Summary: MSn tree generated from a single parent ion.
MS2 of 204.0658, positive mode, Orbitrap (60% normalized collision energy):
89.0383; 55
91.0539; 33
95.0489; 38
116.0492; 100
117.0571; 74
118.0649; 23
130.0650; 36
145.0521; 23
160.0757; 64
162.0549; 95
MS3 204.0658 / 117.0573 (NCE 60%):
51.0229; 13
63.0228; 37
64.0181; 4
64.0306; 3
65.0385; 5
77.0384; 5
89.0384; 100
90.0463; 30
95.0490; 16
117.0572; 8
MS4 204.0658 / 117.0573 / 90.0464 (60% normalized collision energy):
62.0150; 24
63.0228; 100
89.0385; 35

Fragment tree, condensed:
C11H10NO3+, minus C3H3O3 gives C8H7N+, minus CHN gives C7H6+
ADDUCT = [M+H]+
FORMULA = C11H9NO3
NAME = 1-Methyl-4-oxo-1,4-dihydroquinoline-2-carboxylic acid
SMILES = Cn1c(C(=O)O)cc(=O)c2ccccc21
